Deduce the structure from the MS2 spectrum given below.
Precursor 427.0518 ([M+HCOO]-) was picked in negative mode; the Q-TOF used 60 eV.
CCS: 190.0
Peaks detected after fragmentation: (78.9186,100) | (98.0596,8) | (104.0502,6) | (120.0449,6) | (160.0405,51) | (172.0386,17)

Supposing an [M+HCOO]- ion, M works out to 427.0518 - 44.9982 = 382.0536 Da.
The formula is C16H19BrN2O4 (+2.0 ppm, RDBE 8).
Fragments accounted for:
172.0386 C10H6NO2-, loss of C7H14BrNO4
160.0405 C9H6NO2-, loss of C8H14BrNO4
120.0449 C7H6NO-, loss of C10H14BrNO5
104.0502 C7H6N-, loss of C10H14BrNO6
98.0596 C5H8NO-, loss of C12H12BrNO5
78.9186 Br-, loss of C17H20N2O6; bromide
The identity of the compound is C(=O)(CCNC(=O)C1CC1C)NCc1cc(Br)c2c(c1)OCO2, formula C16H19BrN2O4.
